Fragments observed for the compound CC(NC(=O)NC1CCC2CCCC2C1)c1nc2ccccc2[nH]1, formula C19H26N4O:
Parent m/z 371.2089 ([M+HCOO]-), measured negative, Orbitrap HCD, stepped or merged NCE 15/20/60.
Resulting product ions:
m/z,height
160.087,100
325.203,72
117.045,16
143.061,2
